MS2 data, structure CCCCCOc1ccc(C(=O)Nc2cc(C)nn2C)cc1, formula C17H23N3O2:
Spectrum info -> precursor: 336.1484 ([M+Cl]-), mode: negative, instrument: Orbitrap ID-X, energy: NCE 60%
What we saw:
{"mz_array": [185.071, 228.077, 229.086], "intensity_array": [82, 100, 51]}
